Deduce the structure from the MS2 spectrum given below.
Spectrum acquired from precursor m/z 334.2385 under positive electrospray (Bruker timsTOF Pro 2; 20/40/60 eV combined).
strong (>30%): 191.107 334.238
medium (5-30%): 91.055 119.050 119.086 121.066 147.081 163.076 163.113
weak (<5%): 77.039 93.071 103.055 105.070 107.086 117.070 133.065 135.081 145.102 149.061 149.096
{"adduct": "[M+H]+", "formula": "C20H31NO3", "smiles": "CCOc1cc2c(cc1CN1CCC(CC)(CO)CC1)OC(C)C2"}
